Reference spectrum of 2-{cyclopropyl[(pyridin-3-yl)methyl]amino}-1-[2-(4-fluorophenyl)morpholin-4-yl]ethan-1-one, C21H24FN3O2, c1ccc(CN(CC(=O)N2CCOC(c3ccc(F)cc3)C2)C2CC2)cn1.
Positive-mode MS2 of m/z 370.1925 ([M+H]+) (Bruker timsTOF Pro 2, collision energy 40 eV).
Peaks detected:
strong (>30%): 92.050 161.108 [C10H13N2+]
medium (5-30%): 70.066 [C4H8N+] 94.066 120.081 130.066 [C9H8N+] 132.081 182.098 [C10H13FNO+]
weak (<5%): 65.039 117.058 134.097 [C9H12N+] 146.085 164.087 [C10H11FN+] 194.098 [C11H13FNO+]
